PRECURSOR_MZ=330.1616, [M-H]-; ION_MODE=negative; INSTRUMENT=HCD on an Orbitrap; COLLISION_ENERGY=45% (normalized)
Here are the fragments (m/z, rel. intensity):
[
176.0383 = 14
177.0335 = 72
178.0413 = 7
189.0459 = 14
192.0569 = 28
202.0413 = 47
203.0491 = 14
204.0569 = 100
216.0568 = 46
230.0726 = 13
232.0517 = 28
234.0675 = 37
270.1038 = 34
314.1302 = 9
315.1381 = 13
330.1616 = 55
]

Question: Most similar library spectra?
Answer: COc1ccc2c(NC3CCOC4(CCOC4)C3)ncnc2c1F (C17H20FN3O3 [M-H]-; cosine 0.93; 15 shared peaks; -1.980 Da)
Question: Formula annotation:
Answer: C18H22FN3O2
Question: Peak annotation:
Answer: 315.1381 C17H18FN3O2-; 314.1302 C17H17FN3O2-
Question: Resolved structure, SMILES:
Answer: COc1ccc2c(NC3CCOC4(CCCC4)C3)ncnc2c1F
Question: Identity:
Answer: 8-fluoro-7-methoxy-N-{6-oxaspiro[4.5]decan-9-yl}quinazolin-4-amine
